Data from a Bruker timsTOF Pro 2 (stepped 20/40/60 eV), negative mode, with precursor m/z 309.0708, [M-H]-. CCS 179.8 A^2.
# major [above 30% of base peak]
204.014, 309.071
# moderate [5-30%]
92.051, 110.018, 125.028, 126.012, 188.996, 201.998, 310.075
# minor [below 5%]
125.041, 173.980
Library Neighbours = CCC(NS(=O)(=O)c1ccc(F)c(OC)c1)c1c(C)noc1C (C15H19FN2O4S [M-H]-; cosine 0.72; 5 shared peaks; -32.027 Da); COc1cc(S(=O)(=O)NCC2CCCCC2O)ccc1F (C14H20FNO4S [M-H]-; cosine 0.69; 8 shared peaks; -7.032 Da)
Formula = C14H15FN2O3S
Precursor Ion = C14H14FN2O3S-
Smiles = O(C)c1ccc(S(=O)(=O)NCCc2cccnc2)cc1F
